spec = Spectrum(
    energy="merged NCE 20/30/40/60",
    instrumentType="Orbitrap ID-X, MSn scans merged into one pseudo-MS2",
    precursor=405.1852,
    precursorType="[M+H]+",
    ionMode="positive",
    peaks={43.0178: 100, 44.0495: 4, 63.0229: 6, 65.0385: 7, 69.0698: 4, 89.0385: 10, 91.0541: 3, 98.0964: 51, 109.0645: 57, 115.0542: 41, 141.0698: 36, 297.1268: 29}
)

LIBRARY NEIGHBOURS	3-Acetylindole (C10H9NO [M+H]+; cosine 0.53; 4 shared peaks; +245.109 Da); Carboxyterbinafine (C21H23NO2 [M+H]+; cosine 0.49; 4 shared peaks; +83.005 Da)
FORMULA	C21H28N2O4S
PRECURSOR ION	C21H29N2O4S+
SMILES	CC(=O)c1cccc(S(=O)(=O)NCC2CCN(Cc3cc(C)oc3C)CC2)c1
